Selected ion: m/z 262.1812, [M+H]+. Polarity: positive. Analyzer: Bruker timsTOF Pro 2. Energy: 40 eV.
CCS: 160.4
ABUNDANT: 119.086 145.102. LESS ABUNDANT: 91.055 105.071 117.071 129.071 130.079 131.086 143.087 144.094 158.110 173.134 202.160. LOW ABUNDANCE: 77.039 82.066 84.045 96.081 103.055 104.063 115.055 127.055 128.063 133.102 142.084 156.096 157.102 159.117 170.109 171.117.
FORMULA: C16H23NO2
SMILES: Cc1cccc(C2CCCCN2CCC(=O)O)c1C
